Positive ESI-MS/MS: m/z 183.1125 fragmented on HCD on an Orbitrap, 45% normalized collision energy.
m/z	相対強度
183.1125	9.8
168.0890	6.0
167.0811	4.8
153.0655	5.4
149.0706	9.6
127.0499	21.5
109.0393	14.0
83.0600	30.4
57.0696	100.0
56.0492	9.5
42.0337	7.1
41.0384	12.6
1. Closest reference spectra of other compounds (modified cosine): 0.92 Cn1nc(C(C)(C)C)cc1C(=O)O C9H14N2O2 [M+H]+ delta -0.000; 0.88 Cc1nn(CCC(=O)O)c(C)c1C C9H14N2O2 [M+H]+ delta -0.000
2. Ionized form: [M+H]+
3. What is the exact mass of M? 182.1055
4. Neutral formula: C9H14N2O2
5. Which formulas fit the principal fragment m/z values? 127.0499 C5H7N2O2+; 109.0393 C5H5N2O+; 83.0600 C4H7N2+; 57.0696 C4H9+; 41.0384 C3H5+
6. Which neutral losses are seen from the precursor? C4H8 (butene) to 127.0499
7. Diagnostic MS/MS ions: 57.0696 = butyl cation
8. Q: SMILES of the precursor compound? Cn1cc(C(=O)O)c(C(C)(C)C)n1
